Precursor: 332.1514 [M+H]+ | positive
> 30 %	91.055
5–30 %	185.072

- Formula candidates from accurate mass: C12H23F2NO7 (-0.4 ppm), C19H17N5O (+2.5 ppm), C10H24Cl2FN7 (-3.9 ppm), C8H23ClFN9S (-8.6 ppm), C12H22N5O4P (+9.6 ppm); 43 CHNOPSFCl formulas within 10 ppm
- MolecularFormula: C19H17N5O
- Top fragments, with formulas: 185.072 C11H9N2O+, 91.055 C7H7+
- 2D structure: CNc1ccc(C#N)cc1NC(=O)c1cnn(Cc2ccccc2)c1
- Instrument: Bruker timsTOF Pro 2
- Energy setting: 40 eV
- CCS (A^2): 191.1
